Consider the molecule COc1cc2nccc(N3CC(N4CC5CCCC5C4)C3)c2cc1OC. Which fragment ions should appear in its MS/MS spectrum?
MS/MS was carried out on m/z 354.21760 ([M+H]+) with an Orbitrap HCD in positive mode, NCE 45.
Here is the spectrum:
217.09725   100 (C12H13N2O2+)
124.11166   60 (C8H14N+)
354.21825   14 (C21H28N3O2+)
180.11307   9
105.06950   9 (C8H9+)
96.08036   6 (C6H10N+)
84.08038   5 (C5H10N+)
312.18387   4 (C19H24N2O2+)
186.07900   3 (C11H10N2O+)
138.10248   3
58.06475   2 (C3H8N+)
243.11296   2 (C14H15N2O2+)
